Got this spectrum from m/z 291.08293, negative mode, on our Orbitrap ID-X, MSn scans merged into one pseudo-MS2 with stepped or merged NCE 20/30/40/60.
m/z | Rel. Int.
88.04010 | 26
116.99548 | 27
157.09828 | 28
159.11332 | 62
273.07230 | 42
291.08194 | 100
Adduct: [M-H]-
Formula: C10H16N2O8
Np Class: Amino acids and Peptides / Small peptides
Smiles: O=C(O)CN(CCN(CC(=O)O)CC(=O)O)CC(=O)O
Name: EDTA
Reported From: Perilla frutescens, Microcystis aeruginosa
